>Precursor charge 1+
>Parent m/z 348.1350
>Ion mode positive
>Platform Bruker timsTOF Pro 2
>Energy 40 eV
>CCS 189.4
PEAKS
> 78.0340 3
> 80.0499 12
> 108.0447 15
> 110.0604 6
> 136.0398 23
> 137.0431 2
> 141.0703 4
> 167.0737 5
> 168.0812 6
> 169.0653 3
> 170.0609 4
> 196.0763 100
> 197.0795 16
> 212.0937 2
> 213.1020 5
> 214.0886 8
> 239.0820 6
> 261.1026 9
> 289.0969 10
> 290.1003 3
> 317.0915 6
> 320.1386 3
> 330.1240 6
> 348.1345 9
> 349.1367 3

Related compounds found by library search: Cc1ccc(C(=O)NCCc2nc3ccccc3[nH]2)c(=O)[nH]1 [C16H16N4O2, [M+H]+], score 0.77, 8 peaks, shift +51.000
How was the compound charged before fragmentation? [M+H]+
Possible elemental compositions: C11H19FN7O3P (+1.8 ppm), C20H17N3O3 (+2.1 ppm), C10H15F2N9O3 (+3.3 ppm), C11H22N7O2PS (-4.6 ppm), C16H13N9O (+9.8 ppm); 76 CHNOPSFCl formulas within 10 ppm
Elemental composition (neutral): C20H17N3O3
Interpreted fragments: 317.0915 C19H13N2O3+, 289.0969 C18H13N2O2+, 196.0763 C13H10NO+, 168.0812 C12H10N+, 136.0398 C7H6NO2+, 110.0604 C6H8NO+, 108.0447 C6H6NO+, 80.0499 C5H6N+
Proposed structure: O=c1cc(C(=O)Nc2cccc(-c3ccc4c(c3)CCO4)n2)ccn1C
